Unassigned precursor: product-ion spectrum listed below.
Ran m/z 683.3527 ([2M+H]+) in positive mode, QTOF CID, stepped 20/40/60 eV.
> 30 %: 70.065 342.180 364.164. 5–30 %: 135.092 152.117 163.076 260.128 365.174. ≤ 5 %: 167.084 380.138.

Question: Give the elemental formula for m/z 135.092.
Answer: C8H11N2+
Question: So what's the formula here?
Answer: C19H23N3O3
Question: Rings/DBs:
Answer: 10
Question: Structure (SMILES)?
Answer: COc1cccc2c1OCC(C(=O)N1CCCC1c1cnn(C)c1)C2
